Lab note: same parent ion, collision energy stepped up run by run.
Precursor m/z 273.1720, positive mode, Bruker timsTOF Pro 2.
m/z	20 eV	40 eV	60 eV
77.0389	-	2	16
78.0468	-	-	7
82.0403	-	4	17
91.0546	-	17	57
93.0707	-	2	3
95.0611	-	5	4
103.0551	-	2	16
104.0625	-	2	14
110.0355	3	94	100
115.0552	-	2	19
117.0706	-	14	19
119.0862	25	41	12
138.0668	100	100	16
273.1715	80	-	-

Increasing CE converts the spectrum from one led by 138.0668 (C6H8N3O+) to one led by 110.0355 (C4H4N3O+).
ADDUCT: [M+H]+
FORMULA: C15H20N4O
SMILES: n1(CC)cc(NC(=O)NCc2ccccc2CC)cn1
